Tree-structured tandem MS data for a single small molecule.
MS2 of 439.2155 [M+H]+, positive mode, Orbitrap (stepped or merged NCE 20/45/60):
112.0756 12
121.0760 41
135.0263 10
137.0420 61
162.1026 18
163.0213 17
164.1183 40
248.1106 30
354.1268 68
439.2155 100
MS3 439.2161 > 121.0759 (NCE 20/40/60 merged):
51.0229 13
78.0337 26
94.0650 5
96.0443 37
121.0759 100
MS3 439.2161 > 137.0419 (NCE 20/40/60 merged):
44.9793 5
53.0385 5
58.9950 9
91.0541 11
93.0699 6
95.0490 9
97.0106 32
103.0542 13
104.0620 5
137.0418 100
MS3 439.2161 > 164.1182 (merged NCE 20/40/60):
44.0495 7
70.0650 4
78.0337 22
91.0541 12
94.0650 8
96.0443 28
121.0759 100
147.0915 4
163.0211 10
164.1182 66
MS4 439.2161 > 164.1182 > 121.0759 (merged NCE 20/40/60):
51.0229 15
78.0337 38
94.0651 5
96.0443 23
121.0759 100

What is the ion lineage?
C24H31N4O2S+ -(C17H22N2O2S)-> C7H9N2+
C24H31N4O2S+ -(C16H22N4O2)-> C8H9S+
C24H31N4O2S+ -(C15H17NO2S)-> C9H14N3+ -(C2H5N)-> C7H9N2+
1. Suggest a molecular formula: C24H30N4O2S
2. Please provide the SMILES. O=C(c1cc2c(s1)CCC(C(=O)N1CCN(c3ccccn3)CC1)C2)N1CCCCC1
3. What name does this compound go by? 1-[2-(PIPERIDINE-1-CARBONYL)-4,5,6,7-TETRAHYDRO-1-BENZOTHIOPHENE-5-CARBONYL]-4-(PYRIDIN-2-YL)PIPERAZINE
